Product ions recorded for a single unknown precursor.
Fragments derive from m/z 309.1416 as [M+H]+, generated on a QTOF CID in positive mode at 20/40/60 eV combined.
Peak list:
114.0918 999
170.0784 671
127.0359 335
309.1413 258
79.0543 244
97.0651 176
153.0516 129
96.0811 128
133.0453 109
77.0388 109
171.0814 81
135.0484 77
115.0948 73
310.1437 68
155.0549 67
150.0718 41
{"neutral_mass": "308.1336", "fragments": "170.0784 C9H10F2N+, 127.0359 C7H5F2+, 114.0918 C6H12NO+", "formula": "C16H18F2N2O2", "rdbe": "8", "groups": "urea, benzene ring, aryl fluoride", "smiles": "O=C(NC1CC2CCC1O2)NC1CC1c1c(F)cccc1F"}
